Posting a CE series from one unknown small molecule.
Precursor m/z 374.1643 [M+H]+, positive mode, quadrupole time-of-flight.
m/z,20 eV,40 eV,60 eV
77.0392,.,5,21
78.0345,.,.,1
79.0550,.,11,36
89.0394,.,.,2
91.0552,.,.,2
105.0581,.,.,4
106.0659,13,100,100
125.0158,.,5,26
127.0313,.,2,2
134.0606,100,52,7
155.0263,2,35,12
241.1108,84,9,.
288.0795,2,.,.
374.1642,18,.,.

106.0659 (C7H8N+) becomes the base peak at high energy, while 134.0606 (C8H8NO+) holds that role at low energy.
{"fragments": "241.1108 C12H18ClN2O+, 155.0263 C8H8ClO+, 134.0606 C8H8NO+, 125.0158 C7H6Cl+, 106.0659 C7H8N+, 79.0550 C6H7+, 77.0392 C6H5+", "formula": "C20H24ClN3O2", "smiles": "COc1ccc(Cl)cc1CN1CCN(C(=O)c2cc[nH]c2C2CC2)CC1", "name": "1-[(5-chloro-2-methoxyphenyl)methyl]-4-(2-cyclopropyl-1H-pyrrole-3-carbonyl)piperazine"}
